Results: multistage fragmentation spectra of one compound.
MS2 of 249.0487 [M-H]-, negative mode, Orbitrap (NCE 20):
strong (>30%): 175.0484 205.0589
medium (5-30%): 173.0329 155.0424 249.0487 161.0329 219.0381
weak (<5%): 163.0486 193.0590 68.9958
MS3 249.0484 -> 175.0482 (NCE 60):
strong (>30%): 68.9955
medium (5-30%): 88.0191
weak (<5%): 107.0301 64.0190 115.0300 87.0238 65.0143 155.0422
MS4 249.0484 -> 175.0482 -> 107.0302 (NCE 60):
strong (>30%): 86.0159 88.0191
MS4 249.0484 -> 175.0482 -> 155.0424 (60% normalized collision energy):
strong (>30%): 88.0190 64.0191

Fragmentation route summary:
C9H8F3N2O3- -(C2H2O3)-> C7H6F3N2- -(FH)-> C7H5F2N2-
Formula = C9H9F3N2O3
Smiles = O=C(O)Cn1nc(C(F)(F)F)c2c1CCOC2
